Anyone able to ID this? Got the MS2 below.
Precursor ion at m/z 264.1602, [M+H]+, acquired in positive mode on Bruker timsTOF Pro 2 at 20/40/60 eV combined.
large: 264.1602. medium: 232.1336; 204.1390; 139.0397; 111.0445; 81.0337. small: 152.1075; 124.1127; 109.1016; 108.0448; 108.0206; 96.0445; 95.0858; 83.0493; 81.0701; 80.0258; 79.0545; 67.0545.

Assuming [M+H]+, what neutral mass results? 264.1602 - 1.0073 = 263.1529 Da.
9 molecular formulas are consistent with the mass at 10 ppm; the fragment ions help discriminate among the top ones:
C8H21N7OS +0.4 ppm, 55%
C15H21NO3 +3.0 ppm, 100%
C9H22N5O2P +6.9 ppm, 76%
C8H18FN7O2 +8.8 ppm, 64%
best_formula=C15H21NO3 ppm_error=+3.0 rdbe=6
Main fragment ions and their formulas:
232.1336 C14H18NO2+, loss of methanol (CH4O)
204.1390 C13H18NO+, loss of C2H4O2
139.0397 C7H7O3+, loss of C8H15N
111.0445 C6H7O2+, loss of C9H15NO
109.1016 C8H13+, loss of C7H9NO3
81.0337 C5H5O+, loss of C10H17NO2
67.0545 C5H7+, loss of C10H15NO3
Pretty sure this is COCc1ccc(C(=O)N2CC3CCCCC3C2)o1 - formula checks out as C15H21NO3.
Similar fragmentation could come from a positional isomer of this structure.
